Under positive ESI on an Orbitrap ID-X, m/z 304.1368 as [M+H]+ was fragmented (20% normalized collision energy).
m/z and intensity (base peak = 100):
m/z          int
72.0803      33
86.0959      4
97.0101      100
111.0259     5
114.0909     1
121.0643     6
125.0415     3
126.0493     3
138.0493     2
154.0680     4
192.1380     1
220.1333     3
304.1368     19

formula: C17H21NO2S
smiles: CCCN(Cc1ccsc1)C(=O)C(C)Oc1ccccc1
